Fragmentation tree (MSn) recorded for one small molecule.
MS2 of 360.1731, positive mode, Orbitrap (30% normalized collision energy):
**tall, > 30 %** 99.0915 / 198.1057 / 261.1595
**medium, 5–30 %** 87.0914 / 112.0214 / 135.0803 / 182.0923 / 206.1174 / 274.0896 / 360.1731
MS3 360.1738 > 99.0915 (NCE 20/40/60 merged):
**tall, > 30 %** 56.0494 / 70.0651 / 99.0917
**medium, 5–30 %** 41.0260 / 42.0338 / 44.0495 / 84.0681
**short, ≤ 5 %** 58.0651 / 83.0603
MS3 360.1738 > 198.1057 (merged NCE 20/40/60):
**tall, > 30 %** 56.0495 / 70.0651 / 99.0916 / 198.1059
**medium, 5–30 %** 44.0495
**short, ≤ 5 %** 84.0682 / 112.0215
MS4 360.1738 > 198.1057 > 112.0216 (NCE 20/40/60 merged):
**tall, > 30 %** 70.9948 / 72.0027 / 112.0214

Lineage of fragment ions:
C19H26N3O2S+ -(C14H15NO2S)-> C5H11N2+
C19H26N3O2S+ -(C10H10O2)-> C9H16N3S+ -(C4H10N2)-> C5H6NS+
1. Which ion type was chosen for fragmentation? [M+H]+
2. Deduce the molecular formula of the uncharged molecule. C19H25N3O2S
3. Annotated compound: 2-(4-ethoxyphenyl)-1-(4-((4-methylthiazol-2-yl)methyl)piperazin-1-yl)ethanone
4. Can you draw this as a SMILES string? CCOc1ccc(CC(=O)N2CCN(Cc3nc(C)cs3)CC2)cc1
